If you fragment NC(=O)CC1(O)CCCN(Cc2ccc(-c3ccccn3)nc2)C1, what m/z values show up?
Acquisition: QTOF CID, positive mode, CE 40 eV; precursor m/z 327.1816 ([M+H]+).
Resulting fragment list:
>30% | 169.077, 171.092
5-30% | 142.065, 144.081, 157.076
<5% | 141.058
CCS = 174.4
